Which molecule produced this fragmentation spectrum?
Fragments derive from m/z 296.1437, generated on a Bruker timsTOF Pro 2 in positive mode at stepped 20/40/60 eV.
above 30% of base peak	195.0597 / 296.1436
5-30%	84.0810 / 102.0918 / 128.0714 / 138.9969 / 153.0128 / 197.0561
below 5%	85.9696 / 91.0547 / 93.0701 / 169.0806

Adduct [M+H]+ -> M = 296.1437 - 1.0073 = 295.1364 Da
Q: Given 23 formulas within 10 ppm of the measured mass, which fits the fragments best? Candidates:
C14H21N3O2S +3.3 ppm, 96%
C13H23ClFNO3 +4.7 ppm, 85%
C12H23FNO4P +5.3 ppm, 81%
C9H22ClN7S +6.2 ppm, 77%
C14H21N3O2S explains the most fragment signal, so it is taken as the formula (+3.3 ppm, 6 rings plus double bonds).
Explaining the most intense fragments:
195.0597 C9H11N2OS+, loss of C5H11NO
153.0128 C6H5N2OS+, loss of C8H17NO
128.0714 C6H10NO2+, loss of C8H12N2S
102.0918 C5H12NO+, loss of C9H10N2OS
84.0810 C5H10N+, loss of C9H12N2O2S; tetrahydropyridinium (piperidine type)
Bond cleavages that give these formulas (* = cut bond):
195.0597 *C(=O)Nc1nc2c(s1)CC(C)CC2
128.0714 *C(=O)N1CCC(O)CC1
102.0918 *N1CCC(O)CC1
84.0810 *C1CCN(*)CC1
Best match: 4-hydroxy-N-(6-methyl-4,5,6,7-tetrahydro-1,3-benzothiazol-2-yl)piperidine-1-carboxamide (C14H21N3O2S), SMILES CC1CCc2nc(NC(=O)N3CCC(O)CC3)sc2C1
Stereoisomers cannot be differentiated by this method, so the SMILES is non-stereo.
